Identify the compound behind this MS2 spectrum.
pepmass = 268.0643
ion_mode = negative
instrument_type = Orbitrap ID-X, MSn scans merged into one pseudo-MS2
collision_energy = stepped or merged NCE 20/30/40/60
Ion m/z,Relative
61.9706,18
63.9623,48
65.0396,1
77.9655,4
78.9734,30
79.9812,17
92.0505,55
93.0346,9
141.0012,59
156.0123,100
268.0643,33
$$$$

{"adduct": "[M-H]-", "fragments": "156.0123 C6H6NO2S-; 141.0012 C6H5O2S-; 93.0346 C6H5O-; 92.0505 C6H6N-; 79.9812 H2NO2S-; 78.9734 HNO2S-; 63.9623 O2S-; 61.9706 NOS-", "formula": "C12H15NO4S", "smiles": "O=C(O)C1(NS(=O)(=O)c2ccccc2)CCCC1", "name": "1-[(phenylsulfonyl)amino]cyclopentanecarboxylic acid"}
